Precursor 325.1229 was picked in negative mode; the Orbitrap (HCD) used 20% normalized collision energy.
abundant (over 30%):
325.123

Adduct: [M-H]-
Candidate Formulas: C15H22N2O4S (+0.5 ppm), C18H19ClN4 (+1.1 ppm), C13H24FO6P (+2.2 ppm), C15H20ClFN4O (-2.4 ppm); 27 CHNOPSFCl formulas within 5 ppm
Formula: C15H22N2O4S
Precursor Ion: C15H21N2O4S-
